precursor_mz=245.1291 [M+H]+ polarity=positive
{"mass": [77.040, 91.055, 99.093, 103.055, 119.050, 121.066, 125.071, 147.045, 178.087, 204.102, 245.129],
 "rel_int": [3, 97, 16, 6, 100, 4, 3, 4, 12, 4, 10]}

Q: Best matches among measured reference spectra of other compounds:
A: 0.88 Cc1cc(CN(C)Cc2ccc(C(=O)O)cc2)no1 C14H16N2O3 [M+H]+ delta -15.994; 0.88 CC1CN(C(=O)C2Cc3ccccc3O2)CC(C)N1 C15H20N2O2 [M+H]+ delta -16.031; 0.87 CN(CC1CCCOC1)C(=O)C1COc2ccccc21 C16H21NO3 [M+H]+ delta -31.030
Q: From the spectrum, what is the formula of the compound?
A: C14H16N2O2
Q: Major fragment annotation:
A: 178.087 C10H12NO2+; 119.050 C8H7O+; 103.055 C8H7+; 99.093 C5H11N2+; 91.055 C7H7+
Q: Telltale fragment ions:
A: 91.055 = benzyl/tropylium; 77.040 = phenyl
Q: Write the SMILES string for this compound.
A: CC(CC#N)N(C)C(=O)C1Cc2ccccc2O1
Q: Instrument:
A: Bruker timsTOF Pro 2
Q: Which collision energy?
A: 20/40/60 eV combined
Q: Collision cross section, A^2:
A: 155.5
